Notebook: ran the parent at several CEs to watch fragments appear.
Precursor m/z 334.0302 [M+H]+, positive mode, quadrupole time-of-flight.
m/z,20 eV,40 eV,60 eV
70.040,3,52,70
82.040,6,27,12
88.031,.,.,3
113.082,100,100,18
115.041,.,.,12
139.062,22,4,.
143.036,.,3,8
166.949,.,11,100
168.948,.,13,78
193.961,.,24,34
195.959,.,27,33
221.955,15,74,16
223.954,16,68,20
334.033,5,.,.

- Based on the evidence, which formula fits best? C13H12BrN5O
- Please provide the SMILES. c12cc(Br)ccc1[nH]c(C(=O)N(C)Cc1nnc[nH]1)c2
